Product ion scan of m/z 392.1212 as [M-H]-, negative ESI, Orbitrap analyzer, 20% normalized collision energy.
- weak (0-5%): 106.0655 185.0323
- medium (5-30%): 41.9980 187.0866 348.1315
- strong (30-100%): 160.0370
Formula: C19H18F3N3O3
Which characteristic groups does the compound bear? urea, carbamate, benzene ring, trifluoromethyl
SMILES: Cc1ccc(N2CC(CNC(=O)Nc3ccccc3C(F)(F)F)OC2=O)cc1
